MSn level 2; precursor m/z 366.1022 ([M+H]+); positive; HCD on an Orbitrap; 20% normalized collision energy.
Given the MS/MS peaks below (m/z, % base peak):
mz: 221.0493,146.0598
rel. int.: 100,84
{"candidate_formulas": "C18H15N5O2S (+0.8 ppm), C26H11N3 (-1.0 ppm), C17H17ClFN3O3 (+1.9 ppm), C13H19NO11 (-2.4 ppm), C8H22ClFN7O2PS (-4.6 ppm); 56 CHNOPSFCl formulas within 5 ppm", "formula": "C18H15N5O2S", "fragments": "221.0493 C9H9N4OS+, 146.0598 C9H8NO+", "smiles": "O=C(Cc1csc(-c2ncccn2)n1)NCc1ccc2c(c1)CC(=O)N2"}
